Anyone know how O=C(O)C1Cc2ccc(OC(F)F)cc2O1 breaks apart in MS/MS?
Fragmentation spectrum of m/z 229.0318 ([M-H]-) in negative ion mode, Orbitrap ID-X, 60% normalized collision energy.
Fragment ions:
• 67.0184 → 999;
• 117.0341 → 484;
• 89.0392 → 386;
• 137.0402 → 308;
• 65.0028 → 212;
• 135.0246 → 34;
• 109.0453 → 33;
• 135.0446 → 25;
• 91.0548 → 25;
• 165.0351 → 21
